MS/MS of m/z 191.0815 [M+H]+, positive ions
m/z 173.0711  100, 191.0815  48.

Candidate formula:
C10H10N2O2
What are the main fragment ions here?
173.0711 C10H9N2O+
In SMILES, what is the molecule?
Cc1cc(C)n2ccc(C(=O)O)c2n1
Instrument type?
Orbitrap ID-X
Collision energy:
NCE 20%
